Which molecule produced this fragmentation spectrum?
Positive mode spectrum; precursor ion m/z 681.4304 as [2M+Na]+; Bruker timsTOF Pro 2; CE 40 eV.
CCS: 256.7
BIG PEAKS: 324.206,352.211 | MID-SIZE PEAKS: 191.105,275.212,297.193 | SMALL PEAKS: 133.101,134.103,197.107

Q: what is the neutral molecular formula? C18H27N5O
Rings/DBs: 8
Suggested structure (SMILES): COC1CCCN(c2nnnn2Cc2c(C)cc(C)cc2C)CC1
